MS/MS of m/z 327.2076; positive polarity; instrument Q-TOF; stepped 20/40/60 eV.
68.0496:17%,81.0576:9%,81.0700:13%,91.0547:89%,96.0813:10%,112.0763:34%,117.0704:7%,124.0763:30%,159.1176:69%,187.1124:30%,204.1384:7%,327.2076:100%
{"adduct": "[M+H]+", "formula": "C20H26N2O2", "precursor_ion": "C20H27N2O2+", "diagnostic_ions": "91.0547 = benzyl/tropylium", "smiles": "CCc1onc(C)c1CNC(=O)C1CCCCC1c1ccccc1"}
